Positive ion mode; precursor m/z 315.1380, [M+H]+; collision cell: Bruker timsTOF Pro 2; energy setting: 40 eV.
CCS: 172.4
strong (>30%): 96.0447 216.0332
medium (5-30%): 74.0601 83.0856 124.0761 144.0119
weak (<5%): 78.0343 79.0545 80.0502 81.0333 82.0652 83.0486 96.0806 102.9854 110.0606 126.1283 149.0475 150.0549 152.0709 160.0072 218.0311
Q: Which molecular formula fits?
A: C14H22N2O4S
Q: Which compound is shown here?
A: N-cyclohexyl-2-[(5-methyl-1,2-oxazol-3-yl)methanesulfonyl]propanamide
Q: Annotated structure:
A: Cc1cc(CS(=O)(=O)C(C)C(=O)NC2CCCCC2)no1
